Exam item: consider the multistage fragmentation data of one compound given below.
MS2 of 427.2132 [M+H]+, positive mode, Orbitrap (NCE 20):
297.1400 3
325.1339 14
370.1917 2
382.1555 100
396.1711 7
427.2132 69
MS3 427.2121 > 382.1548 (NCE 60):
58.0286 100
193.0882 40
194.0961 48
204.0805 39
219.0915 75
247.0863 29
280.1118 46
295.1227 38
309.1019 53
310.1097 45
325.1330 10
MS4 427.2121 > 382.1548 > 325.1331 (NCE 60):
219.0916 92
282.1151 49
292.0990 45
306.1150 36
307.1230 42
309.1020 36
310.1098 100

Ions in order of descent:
C26H27N4O2+ -(C2H7N)-> C24H20N3O2+ -(C2H3NO)-> C22H17N2O+
Assigned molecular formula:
C26H26N4O2
Ontology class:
Indoles and derivatives / Indolecarboxylic acids and derivatives
Structure, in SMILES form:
CNC(=O)c1ccc2c(C(=Nc3cccc(CN(C)C)c3)c3ccccc3)c(O)[nH]c2c1
Name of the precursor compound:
MEK inhibitor
